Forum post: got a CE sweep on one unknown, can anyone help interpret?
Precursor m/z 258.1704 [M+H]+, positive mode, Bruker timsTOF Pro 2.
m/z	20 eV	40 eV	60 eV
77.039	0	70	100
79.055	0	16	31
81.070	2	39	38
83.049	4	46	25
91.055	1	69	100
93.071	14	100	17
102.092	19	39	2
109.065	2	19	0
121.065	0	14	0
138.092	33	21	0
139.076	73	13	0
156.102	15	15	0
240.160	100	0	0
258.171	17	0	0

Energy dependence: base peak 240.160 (C13H22NO3+) at low CE -> 91.055 (C7H7+) at high CE.
{"fragments": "240.160 C13H22NO3+, 156.102 C8H14NO2+, 139.076 C8H11O2+, 138.092 C8H12NO+, 121.065 C8H9O+, 109.065 C7H9O+, 102.092 C5H12NO+, 93.071 C7H9+", "formula": "C13H23NO4", "smiles": "CC(C)(C)C(=O)NCC(CC1CCOC1)C(=O)O"}
